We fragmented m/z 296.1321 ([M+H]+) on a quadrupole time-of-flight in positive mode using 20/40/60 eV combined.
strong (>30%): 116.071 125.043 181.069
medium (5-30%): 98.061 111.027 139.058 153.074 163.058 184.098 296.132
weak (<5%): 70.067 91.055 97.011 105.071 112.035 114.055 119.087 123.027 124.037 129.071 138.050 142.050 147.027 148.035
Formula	C15H21NO3S
Smiles	Cc1cc(CCCC(=O)N2CCC(C(=O)O)C2)c(C)s1
